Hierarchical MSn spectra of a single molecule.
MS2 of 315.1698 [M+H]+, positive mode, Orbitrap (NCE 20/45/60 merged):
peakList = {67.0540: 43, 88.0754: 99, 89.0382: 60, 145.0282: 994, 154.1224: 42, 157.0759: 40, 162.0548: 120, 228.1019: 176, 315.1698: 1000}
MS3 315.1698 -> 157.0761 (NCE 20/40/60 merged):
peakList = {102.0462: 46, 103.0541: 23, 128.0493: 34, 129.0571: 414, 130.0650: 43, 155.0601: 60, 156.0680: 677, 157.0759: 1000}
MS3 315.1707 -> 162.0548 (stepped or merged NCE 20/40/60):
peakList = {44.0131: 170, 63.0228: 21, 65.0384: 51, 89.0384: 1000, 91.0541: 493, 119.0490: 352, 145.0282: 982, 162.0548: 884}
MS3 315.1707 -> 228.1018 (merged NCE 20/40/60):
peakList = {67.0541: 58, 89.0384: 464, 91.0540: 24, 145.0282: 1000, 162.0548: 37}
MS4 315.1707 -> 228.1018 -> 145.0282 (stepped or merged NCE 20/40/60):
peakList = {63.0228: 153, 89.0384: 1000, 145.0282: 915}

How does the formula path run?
C18H23N2O3+ -(C8H14O3)-> C10H9N2+
C18H23N2O3+ -(C9H15NO)-> C9H8NO2+
C18H23N2O3+ -(C4H9NO)-> C14H14NO2+ -(C5H9N)-> C9H5O2+
1. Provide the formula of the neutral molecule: C18H22N2O3
2. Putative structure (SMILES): O=C(NCC1(N2CCOCC2)CCC1)c1cc2ccccc2o1
